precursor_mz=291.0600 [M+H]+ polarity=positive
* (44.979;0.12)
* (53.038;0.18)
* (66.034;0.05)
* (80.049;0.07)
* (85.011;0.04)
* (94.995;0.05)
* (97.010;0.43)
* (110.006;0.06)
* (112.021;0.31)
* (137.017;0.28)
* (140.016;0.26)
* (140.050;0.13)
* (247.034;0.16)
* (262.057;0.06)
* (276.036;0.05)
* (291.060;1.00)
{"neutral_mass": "290.0525", "formula": "C14H11FN2O2S", "fragments": "247.034 C12H8FN2OS+; 140.050 C7H7FNO+; 137.017 C6H5N2S+", "smiles": "COc1ccc(Nc2nc(-c3ccoc3)cs2)cc1F", "instrument": "Orbitrap ID-X, MSn scans merged into one pseudo-MS2", "collision_energy": "merged NCE 20/40/45/60"}
